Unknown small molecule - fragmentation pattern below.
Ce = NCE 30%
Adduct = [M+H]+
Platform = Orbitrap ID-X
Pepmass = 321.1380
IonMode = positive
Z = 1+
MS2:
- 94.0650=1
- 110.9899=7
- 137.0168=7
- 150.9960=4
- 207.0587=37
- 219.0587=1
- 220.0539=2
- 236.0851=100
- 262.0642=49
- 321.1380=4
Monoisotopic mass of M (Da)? 320.1307. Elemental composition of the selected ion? C15H21N4O2S+. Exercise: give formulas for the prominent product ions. 262.0642 C12H12N3O2S+, 236.0851 C11H14N3OS+, 207.0587 C10H11N2OS+. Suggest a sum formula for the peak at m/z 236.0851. C11H14N3OS+. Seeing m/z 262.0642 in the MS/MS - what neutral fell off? C3H9N. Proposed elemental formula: C15H20N4O2S. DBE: 8. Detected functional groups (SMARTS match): urea; piperidine; thiophene. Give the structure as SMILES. CC(C)NC(=O)N1CCCC(c2nnc(-c3cccs3)o2)C1.
